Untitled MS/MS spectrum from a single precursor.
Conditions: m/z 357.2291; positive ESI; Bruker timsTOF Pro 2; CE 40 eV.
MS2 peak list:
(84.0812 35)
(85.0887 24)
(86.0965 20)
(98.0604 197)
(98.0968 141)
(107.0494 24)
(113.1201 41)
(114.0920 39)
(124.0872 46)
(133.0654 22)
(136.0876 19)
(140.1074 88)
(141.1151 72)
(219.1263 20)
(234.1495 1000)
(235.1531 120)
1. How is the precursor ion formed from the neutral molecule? [M+H]+
2. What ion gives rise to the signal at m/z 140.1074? C8H14NO+
3. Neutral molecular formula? C20H28N4O2
4. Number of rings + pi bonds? 9
5. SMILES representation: Cn1c(CN2CC(COc3ccccc3)OC(C)(C)C2)nnc1C1CC1
